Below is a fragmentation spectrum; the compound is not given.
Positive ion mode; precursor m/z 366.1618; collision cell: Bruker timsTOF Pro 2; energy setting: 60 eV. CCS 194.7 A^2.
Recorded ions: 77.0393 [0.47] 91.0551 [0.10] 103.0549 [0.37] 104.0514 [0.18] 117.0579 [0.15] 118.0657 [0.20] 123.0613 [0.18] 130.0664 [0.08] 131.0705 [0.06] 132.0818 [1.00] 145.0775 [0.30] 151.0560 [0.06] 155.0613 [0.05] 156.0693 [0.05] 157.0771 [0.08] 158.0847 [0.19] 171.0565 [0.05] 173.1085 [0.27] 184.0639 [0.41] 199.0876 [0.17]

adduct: [M+H]+
formula: C21H20FN3O2
name: 5-ethyl-N-[(4S)-8-fluoro-3,4-dihydro-2H-1-benzopyran-4-yl]-1-phenyl-1H-pyrazole-4-carboxamide
smiles: CCc1c(C(=O)NC2CCOc3c(F)cccc32)cnn1-c1ccccc1
